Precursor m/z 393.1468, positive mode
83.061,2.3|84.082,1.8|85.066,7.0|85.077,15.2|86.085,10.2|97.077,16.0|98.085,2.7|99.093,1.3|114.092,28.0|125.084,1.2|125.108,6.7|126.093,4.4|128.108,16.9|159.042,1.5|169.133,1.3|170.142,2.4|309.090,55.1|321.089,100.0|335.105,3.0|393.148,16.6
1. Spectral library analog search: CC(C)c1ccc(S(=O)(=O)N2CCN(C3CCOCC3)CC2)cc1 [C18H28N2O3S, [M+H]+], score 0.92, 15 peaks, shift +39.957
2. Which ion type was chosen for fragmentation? [M+H]+
3. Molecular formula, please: C17H23F3N2O3S
4. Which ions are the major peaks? 321.089 C13H16F3N2O2S+; 309.090 C12H16F3N2O2S+; 128.108 C7H14NO+; 114.092 C6H12NO+; 97.077 C5H9N2+; 86.085 C4H10N2+; 85.077 C4H9N2+; 85.066 C5H9O+
5. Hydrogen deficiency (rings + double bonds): 6
6. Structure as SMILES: O=S(=O)(c1ccc(CC(F)(F)F)cc1)N1CCN(C2CCOCC2)CC1
7. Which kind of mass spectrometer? Bruker timsTOF Pro 2
8. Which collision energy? 40 eV
9. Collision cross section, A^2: 190.6
